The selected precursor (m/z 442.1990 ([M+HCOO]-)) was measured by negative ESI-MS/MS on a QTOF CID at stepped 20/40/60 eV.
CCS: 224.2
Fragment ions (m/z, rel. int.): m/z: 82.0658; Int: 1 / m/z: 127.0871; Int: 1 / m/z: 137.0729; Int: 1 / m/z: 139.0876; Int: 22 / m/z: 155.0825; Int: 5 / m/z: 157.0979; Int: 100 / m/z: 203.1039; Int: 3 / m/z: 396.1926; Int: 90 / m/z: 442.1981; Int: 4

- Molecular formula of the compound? C22H27N3O4
- Equivalents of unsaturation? 11
- What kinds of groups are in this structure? amide; alcohol; methoxy; urea; benzene ring; pyrrolidine
- Candidate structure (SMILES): CNC(=O)CC1CN(C(=O)NCc2ccc(-c3cccc(OC)c3)cc2)CC1O
